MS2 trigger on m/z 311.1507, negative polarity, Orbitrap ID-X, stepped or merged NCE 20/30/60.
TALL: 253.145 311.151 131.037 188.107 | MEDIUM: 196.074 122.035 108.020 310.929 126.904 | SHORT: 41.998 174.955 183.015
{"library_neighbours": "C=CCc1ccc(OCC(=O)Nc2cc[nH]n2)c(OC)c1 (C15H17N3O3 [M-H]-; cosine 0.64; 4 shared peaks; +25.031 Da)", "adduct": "[M-H]-", "formula": "C17H20N4O2", "precursor_ion": "C17H19N4O2-", "diagnostic_ions": "41.998 = cyanate", "rdbe": "10", "smiles": "CC(C)Cn1ccc2c(OCC(=O)Nc3ccn[nH]3)cccc21"}
